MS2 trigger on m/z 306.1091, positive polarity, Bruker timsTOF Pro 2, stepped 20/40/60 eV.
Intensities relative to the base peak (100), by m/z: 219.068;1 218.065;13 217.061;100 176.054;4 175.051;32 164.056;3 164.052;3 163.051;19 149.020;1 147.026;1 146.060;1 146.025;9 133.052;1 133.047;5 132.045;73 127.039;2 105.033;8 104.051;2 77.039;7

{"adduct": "[M+H]+", "neutral_mass": "305.1012", "candidate_formulas": "C14H15N3O5 (+2.1 ppm), C12H17F2N3O2S (+2.8 ppm), C12H12FN7O2 (-6.0 ppm), C8H20ClN3O7 (+9.3 ppm), C9H13F2N7O3 (-9.7 ppm); 44 CHNOPSFCl formulas within 10 ppm", "formula": "C14H15N3O5", "fragments": "217.061 C11H9N2O3+; 175.051 C9H7N2O2+; 163.051 C8H7N2O2+", "smiles": "CC(OC(=O)CCn1c(=O)[nH]c(=O)c2ccccc21)C(N)=O"}
